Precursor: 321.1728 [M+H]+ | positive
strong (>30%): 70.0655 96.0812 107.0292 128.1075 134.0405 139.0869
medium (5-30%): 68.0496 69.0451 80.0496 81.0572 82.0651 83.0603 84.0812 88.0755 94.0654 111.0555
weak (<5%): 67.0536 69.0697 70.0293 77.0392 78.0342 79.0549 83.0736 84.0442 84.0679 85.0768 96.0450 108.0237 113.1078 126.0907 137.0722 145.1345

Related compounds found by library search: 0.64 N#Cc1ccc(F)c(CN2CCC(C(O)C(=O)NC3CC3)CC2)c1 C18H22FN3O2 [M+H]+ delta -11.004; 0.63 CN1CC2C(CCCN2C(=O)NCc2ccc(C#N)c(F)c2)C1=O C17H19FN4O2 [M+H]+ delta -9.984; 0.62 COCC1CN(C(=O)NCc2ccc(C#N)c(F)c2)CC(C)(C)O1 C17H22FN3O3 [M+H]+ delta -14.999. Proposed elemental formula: C16H21FN4O2. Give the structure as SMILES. COCCN1CCC(NC(=O)NCc2cc(C#N)ccc2F)C1. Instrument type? Bruker timsTOF Pro 2. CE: 60 eV. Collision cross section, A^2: 174.4.
